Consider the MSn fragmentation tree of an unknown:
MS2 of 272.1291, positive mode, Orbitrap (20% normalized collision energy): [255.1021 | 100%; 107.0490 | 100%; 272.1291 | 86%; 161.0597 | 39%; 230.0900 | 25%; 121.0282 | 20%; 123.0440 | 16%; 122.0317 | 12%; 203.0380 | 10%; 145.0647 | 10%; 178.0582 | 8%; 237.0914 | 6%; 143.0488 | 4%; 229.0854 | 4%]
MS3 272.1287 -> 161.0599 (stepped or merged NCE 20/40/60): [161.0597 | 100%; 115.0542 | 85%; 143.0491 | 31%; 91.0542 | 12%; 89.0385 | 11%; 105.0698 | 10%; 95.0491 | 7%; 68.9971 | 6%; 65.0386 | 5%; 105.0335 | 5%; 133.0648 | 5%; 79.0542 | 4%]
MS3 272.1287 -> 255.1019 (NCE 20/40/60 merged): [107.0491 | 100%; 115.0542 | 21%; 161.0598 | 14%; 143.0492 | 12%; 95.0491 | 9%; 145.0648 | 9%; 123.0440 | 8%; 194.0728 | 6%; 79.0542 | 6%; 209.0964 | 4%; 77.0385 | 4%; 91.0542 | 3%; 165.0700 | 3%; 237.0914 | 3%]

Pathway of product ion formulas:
C16H18NO3+ -(C6H9NO)-> C10H9O2+
C16H18NO3+ -(H3N)-> C16H15O3+
Adduct	[M+H]+
Formula	C16H17NO3
Class	Organoheterocyclic compounds > Isoquinolines and derivatives > Benzylisoquinolines
Smiles	Oc1ccc(CC2NCCc3cc(O)c(O)cc32)cc1
Name	Norcoclaurine
Reported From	Gnetum parvifolium, Nelumbo nucifera, Gnetum montanum and 4 more
